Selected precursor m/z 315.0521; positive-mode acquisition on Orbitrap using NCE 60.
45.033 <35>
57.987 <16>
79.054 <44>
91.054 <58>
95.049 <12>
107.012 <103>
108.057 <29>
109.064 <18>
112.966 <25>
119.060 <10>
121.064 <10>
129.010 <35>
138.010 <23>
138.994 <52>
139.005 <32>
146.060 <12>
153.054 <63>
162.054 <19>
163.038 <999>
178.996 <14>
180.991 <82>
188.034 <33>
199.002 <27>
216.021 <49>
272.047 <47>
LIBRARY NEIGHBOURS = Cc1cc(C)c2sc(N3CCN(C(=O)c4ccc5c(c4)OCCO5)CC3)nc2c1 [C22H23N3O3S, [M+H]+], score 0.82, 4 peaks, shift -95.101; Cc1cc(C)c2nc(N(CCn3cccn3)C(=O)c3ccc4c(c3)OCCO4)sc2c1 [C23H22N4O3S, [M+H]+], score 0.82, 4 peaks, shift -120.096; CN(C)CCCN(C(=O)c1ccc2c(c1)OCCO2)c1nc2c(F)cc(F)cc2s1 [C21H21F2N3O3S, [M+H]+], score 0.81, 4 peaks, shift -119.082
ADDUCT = [M+H]+
FORMULA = C16H11ClN2O3
SMILES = Clc1cccc(-c2nnc(-c3ccc4c(c3)OCCO4)o2)c1
